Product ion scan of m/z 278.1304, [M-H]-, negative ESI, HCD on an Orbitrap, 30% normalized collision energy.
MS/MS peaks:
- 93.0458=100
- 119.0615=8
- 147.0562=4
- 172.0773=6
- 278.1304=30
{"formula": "C17H17N3O", "fragments": "172.0773 C11H10NO-, 147.0562 C8H7N2O-, 119.0615 C7H7N2-, 93.0458 C5H5N2-", "class": "N-alkylindoles", "smiles": "Cn1cc(C(=O)C2CCc3nc[nH]c3C2)c2ccccc21", "name": "Ramosetron"}
